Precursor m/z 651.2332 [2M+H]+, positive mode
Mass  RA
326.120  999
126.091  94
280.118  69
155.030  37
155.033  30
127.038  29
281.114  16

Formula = C16H17F2NO4
Fragments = 326.120 C16H18F2NO4+; 126.091 C7H12NO+
Smiles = O=C(c1ccc(C(F)F)cc1)N1CC2COCCC2(C(=O)O)C1
Instrument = Bruker timsTOF Pro 2
Collision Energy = 40 eV
Ccs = 250.7
